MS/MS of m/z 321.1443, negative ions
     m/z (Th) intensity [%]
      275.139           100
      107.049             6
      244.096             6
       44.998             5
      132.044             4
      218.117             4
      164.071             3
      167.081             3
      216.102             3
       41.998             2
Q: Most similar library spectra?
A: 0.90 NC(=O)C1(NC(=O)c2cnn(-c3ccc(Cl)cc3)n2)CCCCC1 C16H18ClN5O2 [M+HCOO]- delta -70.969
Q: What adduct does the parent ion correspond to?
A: [M+HCOO]-
Q: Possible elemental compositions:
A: C10H20F4N2O2 (0.0 ppm), C9H21N6O2P (-1.0 ppm), C10H21ClN6O (-1.6 ppm), C13H19F3N2O (+4.2 ppm), C15H20N2O3 (-4.7 ppm); 8 CHNOPSFCl formulas within 5 ppm
Q: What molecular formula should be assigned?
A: C15H20N2O3
Q: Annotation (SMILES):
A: C1CCCC(C(=O)NC)N1C(=O)c1ccc(C)c(O)c1
Q: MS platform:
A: Orbitrap ID-X
Q: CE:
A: stepped or merged NCE 15/20/60
